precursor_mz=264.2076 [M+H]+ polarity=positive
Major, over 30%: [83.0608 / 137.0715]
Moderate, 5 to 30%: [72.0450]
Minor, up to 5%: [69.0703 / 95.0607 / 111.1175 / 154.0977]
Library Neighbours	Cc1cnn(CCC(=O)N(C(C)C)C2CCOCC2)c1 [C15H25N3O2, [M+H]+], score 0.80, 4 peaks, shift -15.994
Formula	C15H25N3O
Fragments	137.0715 C7H9N2O+, 111.1175 C8H15+, 83.0608 C4H7N2+, 72.0450 C3H6NO+, 69.0703 C5H9+
Smiles	Cc1cnn(CCC(=O)NC2(C)CCCCCC2)c1
Instrument	Bruker timsTOF Pro 2
Collision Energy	40 eV
